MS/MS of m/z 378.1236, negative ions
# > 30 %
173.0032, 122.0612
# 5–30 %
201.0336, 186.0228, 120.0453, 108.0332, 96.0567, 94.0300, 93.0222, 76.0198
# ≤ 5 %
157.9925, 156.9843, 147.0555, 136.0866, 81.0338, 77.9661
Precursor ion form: [M-H]-
Elemental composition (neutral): C16H21N5O4S
Determine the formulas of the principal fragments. 186.0228 C7H8NO3S-; 173.0032 C5H5N2O3S-; 122.0612 C7H8NO-
Notes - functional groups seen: lactam; sulfonamide; pyridine; pyrazole
Putative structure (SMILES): CCOc1ccc(S(=O)(=O)NC2CCCN(c3ccnn3C)C2=O)cn1
Structure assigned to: 6-ethoxy-N-[1-(1-methyl-1H-pyrazol-5-yl)-2-oxopiperidin-3-yl]pyridine-3-sulfonamide
Instrument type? Bruker timsTOF Pro 2
Energy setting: 60 eV
CCS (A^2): 190.5
